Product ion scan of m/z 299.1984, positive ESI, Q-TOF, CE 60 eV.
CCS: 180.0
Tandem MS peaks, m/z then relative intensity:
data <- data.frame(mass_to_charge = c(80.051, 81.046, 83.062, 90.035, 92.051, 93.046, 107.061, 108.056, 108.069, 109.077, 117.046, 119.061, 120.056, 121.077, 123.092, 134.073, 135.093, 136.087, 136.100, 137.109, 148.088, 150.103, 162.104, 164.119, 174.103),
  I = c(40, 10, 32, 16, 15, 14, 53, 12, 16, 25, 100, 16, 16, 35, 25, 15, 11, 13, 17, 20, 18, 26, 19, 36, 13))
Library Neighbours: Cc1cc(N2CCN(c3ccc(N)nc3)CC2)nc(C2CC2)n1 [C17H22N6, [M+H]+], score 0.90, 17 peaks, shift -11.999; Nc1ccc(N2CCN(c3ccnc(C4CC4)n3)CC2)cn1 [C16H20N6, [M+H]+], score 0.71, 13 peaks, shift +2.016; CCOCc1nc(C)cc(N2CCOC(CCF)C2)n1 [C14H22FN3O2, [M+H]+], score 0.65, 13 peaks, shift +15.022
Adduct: [M+H]+
Candidate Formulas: C18H25F3 (+1.0 ppm), C16H22N6 (+1.8 ppm), C15H26F4O (-2.9 ppm), C11H28FN4O2P (-7.6 ppm), C13H26N6S (-9.5 ppm); 16 CHNOPSFCl formulas within 10 ppm
Formula: C16H22N6
Fragments: 164.119 C9H14N3+, 150.103 C8H12N3+, 123.092 C7H11N2+, 121.077 C7H9N2+, 117.046 C7H5N2+, 107.061 C6H7N2+, 83.062 C4H7N2+, 80.051 C5H6N+
Smiles: CCc1nc(C)cc(N2CCN(c3ccc(N)nc3)CC2)n1
